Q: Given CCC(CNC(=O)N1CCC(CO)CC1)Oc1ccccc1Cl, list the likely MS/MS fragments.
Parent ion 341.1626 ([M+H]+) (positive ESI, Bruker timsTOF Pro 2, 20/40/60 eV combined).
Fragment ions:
ABUNDANT (>30%) at m/z 116.108 [C6H14NO+]	142.087 [C7H12NO2+]	213.160 [C11H21N2O2+]	341.163 [C17H26ClN2O3+].
LESS ABUNDANT (5-30%) at m/z 79.054 [C6H7+]	81.070 [C6H9+]	98.097 [C6H12N+]	99.081 [C6H11O+].
Ion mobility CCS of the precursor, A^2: 181.6
